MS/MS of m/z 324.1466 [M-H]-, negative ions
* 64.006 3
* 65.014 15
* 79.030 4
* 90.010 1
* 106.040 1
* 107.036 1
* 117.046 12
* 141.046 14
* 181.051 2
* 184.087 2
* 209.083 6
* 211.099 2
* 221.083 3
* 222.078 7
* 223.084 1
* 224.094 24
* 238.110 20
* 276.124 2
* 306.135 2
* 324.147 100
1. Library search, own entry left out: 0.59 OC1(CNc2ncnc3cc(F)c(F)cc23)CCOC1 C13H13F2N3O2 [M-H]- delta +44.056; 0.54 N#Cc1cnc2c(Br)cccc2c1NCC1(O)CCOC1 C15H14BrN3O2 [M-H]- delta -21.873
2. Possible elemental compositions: C17H19N5O2 (0.0 ppm), C9H20F5N5O2 (+0.5 ppm), C14H28FNO2S2 (-2.1 ppm), C14H20FN5O3 (-3.5 ppm), C16H23NO6 (+4.1 ppm); 15 CHNOPSFCl formulas within 5 ppm
3. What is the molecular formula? C17H19N5O2
4. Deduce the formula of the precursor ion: C17H18N5O2-
5. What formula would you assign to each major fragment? 238.110 C13H12N5-, 224.094 C12H10N5-, 222.078 C12H8N5-, 209.083 C12H9N4-
6. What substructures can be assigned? alcohol; benzene ring; pyrazole; pyrimidine
7. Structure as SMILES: Cc1nc(NCC2(O)CCOC2)c2cnn(-c3ccccc3)c2n1
8. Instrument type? Orbitrap ID-X
9. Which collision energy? merged NCE 20/45/60
